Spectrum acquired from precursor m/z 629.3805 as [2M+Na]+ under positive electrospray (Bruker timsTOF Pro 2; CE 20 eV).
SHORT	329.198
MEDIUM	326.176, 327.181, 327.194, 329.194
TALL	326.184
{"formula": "C17H25N3O2"}
